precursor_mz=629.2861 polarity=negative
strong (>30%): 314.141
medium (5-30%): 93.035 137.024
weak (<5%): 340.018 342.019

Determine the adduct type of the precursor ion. [2M-H]-
Molecular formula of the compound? C18H21NO4
MS2 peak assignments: 314.141 C18H20NO4-, 137.024 C7H5O3-, 93.035 C6H5O-
In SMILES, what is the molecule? O=C(O)c1ccc(OCCNC(=O)C2CC3CC2C2CC32)cc1
Identified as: 4-[2-({tricyclo[3.2.1.0,2,4]octan-6-yl}formamido)ethoxy]benzoic acid
Instrument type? Bruker timsTOF Pro 2
Collision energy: 20/40/60 eV combined
Collision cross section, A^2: 250.5
